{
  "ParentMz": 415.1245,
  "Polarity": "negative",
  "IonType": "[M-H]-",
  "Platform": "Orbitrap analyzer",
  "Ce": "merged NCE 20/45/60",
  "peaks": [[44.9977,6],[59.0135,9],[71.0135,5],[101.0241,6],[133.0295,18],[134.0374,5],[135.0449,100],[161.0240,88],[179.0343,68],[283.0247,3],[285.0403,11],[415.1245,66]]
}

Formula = C18H24O11
Name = Regaloside C
Smiles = O=C(C=Cc1ccc(O)c(O)c1)OCC(O)COC1OC(CO)C(O)C(O)C1O
Main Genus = Lilium
